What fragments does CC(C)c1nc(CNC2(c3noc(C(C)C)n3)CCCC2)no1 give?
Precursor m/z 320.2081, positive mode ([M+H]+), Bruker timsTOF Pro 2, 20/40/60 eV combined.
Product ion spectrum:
>30%: 96.0811 [C6H10N+]; 208.1449 [C11H18N3O+]
5-30%: 67.0542 [C5H7+]; 82.0650 [C5H8N+]; 97.0790; 109.0762 [C6H9N2+]; 121.0761 [C7H9N2+]; 138.1028 [C7H12N3+]; 142.0979 [C6H12N3O+]; 179.1180 [C10H15N2O+]
<5%: 80.0493 [C5H6N+]; 94.0656 [C6H8N+]; 95.0616 [C5H7N2+]; 111.0922 [C6H11N2+]; 127.0868 [C6H11N2O+]; 302.1975 [C16H24N5O+]; 320.2079 [C16H26N5O2+]
